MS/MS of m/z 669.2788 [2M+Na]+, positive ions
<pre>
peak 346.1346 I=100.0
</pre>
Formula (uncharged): C16H19F2N3O2
Which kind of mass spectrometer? Bruker timsTOF Pro 2
Which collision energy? 20/40/60 eV combined
Collision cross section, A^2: 248.8
